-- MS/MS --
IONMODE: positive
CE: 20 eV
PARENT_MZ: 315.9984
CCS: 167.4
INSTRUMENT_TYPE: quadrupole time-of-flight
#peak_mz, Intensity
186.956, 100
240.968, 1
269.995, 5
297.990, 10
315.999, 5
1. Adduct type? [M+H]+
2. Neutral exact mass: 314.9906
3. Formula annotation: C12H11BrFNO3
4. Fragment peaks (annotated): 297.990 C12H10BrFNO2+; 269.995 C11H10BrFNO+; 186.956 C7H5BrF+
5. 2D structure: O=C(O)C1CC1C(=O)NCc1ccc(Br)c(F)c1
